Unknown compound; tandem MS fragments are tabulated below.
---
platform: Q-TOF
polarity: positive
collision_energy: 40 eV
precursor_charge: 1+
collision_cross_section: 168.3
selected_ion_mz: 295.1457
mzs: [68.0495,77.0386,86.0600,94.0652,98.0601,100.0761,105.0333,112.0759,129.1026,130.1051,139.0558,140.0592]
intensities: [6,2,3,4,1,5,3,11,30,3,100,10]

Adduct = [M+H]+
Neutral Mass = 294.1380
Precursor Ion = C15H20FN2O3+
Fragments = 139.0558 C8H8FO+; 129.1026 C6H13N2O+; 112.0759 C6H10NO+
Diagnostic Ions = 100.0761 = methylene-morpholinium; 77.0386 = phenyl
Formula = C15H19FN2O3
Rdbe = 7
Groups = amide; methoxy; secondary amine; benzene ring; morpholine; pyrrolidine; aryl fluoride
Smiles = COc1ccc(CC(=O)N2CCOC3CNCC32)cc1F
